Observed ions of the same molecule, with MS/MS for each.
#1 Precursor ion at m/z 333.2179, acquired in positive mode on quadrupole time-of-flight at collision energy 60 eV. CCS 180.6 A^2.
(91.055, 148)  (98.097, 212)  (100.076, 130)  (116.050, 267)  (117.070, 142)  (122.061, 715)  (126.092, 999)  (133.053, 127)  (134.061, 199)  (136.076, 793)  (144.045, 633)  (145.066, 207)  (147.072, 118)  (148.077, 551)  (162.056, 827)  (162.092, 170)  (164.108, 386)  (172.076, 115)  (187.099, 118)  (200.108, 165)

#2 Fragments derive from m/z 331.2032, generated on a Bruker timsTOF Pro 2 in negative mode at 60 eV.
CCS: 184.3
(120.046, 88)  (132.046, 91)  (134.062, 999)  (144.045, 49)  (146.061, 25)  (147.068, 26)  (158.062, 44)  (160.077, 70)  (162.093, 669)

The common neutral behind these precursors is 332.2106 from 333.2179 as [M+H]+, 332.2105 from 331.2032 as [M-H]-.
formula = C19H28N2O3
fragments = from the [M-H]- precursor, 162.093 C10H12NO-, 160.077 C10H10NO-, 134.062 C8H8NO-, 132.046 C8H6NO-, 120.046 C7H6NO-
smiles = C1CN(CCCCC(=O)N2CCC(C)c3cccc(O)c32)CCO1
